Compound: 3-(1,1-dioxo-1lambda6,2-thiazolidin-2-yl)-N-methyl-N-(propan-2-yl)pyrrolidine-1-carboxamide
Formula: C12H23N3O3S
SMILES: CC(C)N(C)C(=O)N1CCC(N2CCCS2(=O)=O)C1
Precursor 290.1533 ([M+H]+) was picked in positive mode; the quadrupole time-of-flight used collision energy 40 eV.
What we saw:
82.066/25.6 | 97.040/35.5 | 100.077/44.9 | 125.072/30.9 | 134.028/30.6 | 174.059/100.0 | 189.034/50.2 | 191.086/37.7
